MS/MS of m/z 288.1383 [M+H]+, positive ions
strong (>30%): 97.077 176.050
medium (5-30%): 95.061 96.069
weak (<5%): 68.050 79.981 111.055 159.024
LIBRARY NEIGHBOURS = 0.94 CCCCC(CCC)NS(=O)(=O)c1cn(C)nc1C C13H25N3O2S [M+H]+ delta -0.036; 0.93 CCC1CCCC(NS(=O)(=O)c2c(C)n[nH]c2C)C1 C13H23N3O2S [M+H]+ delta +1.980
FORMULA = C12H21N3O3S
FRAGMENTS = 176.050 C5H10N3O2S+, 97.077 C5H9N2+, 96.069 C5H8N2+, 95.061 C5H7N2+
SMILES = CCC1(NS(=O)(=O)c2c(C)cnn2C)CCOCC1
INSTRUMENT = Bruker timsTOF Pro 2
COLLISION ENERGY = 40 eV
CCS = 163.8
